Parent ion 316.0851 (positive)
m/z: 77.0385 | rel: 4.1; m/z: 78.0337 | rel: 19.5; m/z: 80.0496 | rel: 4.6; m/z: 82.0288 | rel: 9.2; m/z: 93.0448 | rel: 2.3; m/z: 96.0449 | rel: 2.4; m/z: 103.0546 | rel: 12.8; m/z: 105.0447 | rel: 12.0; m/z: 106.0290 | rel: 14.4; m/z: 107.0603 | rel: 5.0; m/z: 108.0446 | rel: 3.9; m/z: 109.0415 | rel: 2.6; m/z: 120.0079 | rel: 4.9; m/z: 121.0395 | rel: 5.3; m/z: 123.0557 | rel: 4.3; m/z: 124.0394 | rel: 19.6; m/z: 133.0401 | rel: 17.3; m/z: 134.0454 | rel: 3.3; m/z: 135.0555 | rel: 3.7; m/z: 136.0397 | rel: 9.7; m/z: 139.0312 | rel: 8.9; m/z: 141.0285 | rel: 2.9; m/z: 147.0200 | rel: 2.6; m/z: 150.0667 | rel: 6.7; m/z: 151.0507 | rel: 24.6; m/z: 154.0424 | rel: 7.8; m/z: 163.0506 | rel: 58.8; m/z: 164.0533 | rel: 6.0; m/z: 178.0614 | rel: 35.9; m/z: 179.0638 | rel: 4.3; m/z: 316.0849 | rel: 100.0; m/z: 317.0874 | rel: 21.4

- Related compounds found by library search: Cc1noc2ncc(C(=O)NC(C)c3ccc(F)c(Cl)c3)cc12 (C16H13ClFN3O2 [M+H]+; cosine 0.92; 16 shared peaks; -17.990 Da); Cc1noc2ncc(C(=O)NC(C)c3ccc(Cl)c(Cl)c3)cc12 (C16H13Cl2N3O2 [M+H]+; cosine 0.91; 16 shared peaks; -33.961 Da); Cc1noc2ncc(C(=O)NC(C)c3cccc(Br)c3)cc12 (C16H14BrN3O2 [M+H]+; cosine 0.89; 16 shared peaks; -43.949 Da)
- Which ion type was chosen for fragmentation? [M+H]+
- Formula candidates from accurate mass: C16H14ClN3O2 (+1.2 ppm), C14H10FN5O3 (+3.4 ppm), C11H14ClF4N3O (+5.3 ppm); 56 CHNOPSFCl formulas within 10 ppm
- Top-ranked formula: C16H14ClN3O2
- For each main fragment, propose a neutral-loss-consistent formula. 178.0614 C8H8N3O2+; 163.0506 C8H7N2O2+; 133.0401 C7H5N2O+; 105.0447 C6H5N2+; 103.0546 C8H7+
- Candidate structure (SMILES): Cc1noc2ncc(C(=O)NC(C)c3ccc(Cl)cc3)cc12
- Instrument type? Bruker timsTOF Pro 2
- Which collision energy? 20/40/60 eV combined
- CCS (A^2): 181.4
